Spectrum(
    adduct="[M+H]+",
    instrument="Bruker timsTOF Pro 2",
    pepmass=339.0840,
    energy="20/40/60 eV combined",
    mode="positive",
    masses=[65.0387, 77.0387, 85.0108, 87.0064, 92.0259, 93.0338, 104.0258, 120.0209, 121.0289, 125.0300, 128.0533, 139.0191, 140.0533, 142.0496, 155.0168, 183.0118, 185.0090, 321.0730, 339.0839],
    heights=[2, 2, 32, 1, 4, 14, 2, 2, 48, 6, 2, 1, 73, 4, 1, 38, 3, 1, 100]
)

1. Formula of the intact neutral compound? C15H18N2O3S2
2. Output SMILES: CCc1nc(CCNC(=O)c2ccc(S(C)(=O)=O)cc2)cs1
